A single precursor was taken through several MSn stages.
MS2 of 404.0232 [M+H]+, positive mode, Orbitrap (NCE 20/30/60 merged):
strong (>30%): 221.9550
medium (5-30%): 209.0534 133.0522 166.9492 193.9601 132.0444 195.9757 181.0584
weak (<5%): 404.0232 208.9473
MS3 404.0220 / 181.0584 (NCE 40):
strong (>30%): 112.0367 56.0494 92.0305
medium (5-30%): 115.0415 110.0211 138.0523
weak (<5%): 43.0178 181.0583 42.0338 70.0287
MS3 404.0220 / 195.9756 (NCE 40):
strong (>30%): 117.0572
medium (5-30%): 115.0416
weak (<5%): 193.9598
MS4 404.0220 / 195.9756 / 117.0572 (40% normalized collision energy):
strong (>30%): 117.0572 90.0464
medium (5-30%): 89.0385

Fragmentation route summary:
C15H14BrF3N3O2+, minus C9H6BrNO gives C6H8F3N2O+
C15H14BrF3N3O2+, minus C7H7F3N2O2 gives C8H7BrN+, minus Br gives C8H7N+
Formula	C15H13BrF3N3O2
Smiles	O=C(NC1CCN(CC(F)(F)F)C1=O)c1[nH]c2ccccc2c1Br
